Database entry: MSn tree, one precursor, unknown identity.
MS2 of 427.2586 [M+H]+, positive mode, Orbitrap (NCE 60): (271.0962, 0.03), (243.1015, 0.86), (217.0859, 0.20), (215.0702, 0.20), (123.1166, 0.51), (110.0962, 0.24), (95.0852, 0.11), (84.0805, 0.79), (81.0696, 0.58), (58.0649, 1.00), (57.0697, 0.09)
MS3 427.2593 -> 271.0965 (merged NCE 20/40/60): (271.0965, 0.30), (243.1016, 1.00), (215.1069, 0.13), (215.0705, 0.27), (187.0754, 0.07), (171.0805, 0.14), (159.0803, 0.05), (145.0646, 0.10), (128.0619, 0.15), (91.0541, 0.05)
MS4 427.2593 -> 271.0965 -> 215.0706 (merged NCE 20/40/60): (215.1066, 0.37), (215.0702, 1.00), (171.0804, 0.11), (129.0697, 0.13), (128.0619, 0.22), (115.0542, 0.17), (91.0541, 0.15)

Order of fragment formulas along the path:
C25H35N2O4+ -(C9H20N2)-> C16H15O4+ -(C3H4O)-> C13H11O3+
- Formula: C25H34N2O4
- Structure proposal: Cc1cc(OC(C)C(=O)NC2CC(C)(C)NC(C)(C)C2)c2c3c(c(=O)oc2c1)CCC3
